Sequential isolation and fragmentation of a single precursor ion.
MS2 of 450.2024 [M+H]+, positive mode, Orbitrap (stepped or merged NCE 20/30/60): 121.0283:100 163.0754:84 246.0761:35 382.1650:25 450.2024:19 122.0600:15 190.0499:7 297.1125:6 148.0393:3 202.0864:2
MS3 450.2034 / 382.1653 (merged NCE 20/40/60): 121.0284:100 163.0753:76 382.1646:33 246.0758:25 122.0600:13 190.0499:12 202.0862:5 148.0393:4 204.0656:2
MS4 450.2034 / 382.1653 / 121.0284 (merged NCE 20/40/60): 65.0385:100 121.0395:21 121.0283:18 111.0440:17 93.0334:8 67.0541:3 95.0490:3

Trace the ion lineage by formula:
C25H28N3O5+, minus C3H4N2 gives C22H24NO5+, minus C15H19NO3 gives C7H5O2+
1. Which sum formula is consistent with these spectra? C25H27N3O5
2. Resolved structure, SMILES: CCCOc1ccc(C(O)=C2C(=O)C(=O)N(CCCn3ccnc3)C2c2ccc(C)o2)cc1
